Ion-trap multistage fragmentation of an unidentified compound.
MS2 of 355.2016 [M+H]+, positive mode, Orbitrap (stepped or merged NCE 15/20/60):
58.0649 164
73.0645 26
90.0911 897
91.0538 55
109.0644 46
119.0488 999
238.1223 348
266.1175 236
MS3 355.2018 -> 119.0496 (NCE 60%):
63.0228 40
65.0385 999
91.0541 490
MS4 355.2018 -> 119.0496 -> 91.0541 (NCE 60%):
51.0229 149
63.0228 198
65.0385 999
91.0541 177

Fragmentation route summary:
C21H27N2O3+ -(C13H20N2O2)-> C8H7O+ -(CO)-> C7H7+
formula	C21H26N2O3
smiles	COCCCNC(=O)C(Cc1ccccc1)NC(=O)c1ccc(C)cc1
